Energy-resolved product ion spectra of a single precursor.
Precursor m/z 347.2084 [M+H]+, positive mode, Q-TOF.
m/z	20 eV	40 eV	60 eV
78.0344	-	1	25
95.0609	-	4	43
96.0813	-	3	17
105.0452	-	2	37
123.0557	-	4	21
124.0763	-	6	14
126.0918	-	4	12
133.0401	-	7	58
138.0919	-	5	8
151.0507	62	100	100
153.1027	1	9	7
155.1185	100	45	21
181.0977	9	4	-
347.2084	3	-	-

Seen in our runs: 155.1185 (C8H15N2O+) tops the low-energy scan, 151.0507 (C7H7N2O2+) tops the high-energy scan.
Question: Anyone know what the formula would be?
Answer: C18H26N4O3
Question: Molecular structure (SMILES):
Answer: Cc1cnc(OC(C)C)c(NC(=O)N2CCCC3C(=O)N(C)CC32)c1
